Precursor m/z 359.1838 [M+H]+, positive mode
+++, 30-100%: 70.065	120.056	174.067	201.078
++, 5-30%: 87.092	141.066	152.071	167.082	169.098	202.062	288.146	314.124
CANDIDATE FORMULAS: C10H28ClN8O2P (+1.1 ppm), C14H29ClF2N4S (-1.2 ppm), C17H22N6O3 (+3.3 ppm); 64 CHNOPSFCl formulas within 10 ppm
FORMULA: C17H22N6O3
FRAGMENTS: 201.078 C10H9N4O+, 174.067 C9H8N3O+, 167.082 C8H11N2O2+, 120.056 C6H6N3+, 70.065 C4H8N+
DIAGNOSTIC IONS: 70.065 = pyrrolinium (proline/pyrrolidine immonium)
GROUPS: amide; urea; pyridine; pyrrolidine
SMILES: CCNC(=O)N1CCC(NC(=O)CCc2nc(-c3ccccn3)no2)C1
INSTRUMENT: Bruker timsTOF Pro 2
COLLISION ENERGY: 40 eV
CCS: 179.1
